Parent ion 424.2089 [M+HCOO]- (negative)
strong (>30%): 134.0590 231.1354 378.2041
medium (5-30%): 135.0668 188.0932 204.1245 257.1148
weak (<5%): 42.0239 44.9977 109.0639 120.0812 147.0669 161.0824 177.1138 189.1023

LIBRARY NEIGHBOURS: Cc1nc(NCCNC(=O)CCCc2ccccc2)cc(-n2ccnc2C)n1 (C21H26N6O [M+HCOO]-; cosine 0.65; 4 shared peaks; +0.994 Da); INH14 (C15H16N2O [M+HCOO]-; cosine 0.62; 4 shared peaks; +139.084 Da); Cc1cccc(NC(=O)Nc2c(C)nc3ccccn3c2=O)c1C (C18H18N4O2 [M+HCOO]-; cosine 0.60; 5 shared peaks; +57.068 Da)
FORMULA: C20H25N7O
FRAGMENTS: 378.2041 C20H24N7O-; 231.1354 C11H15N6-; 134.0590 C6H6N4-
GROUPS: urea, benzene ring, piperazine
SMILES: CCc1ccc(NC(=O)N2CCN(c3cnn4c(CC)nnc4c3)CC2)cc1
NAME: 4-{3-ETHYL-[1,2,4]TRIAZOLO[4,3-B]PYRIDAZIN-7-YL}-N-(4-ETHYLPHENYL)PIPERAZINE-1-CARBOXAMIDE
INSTRUMENT: Orbitrap ID-X
COLLISION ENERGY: merged NCE 15/20/60
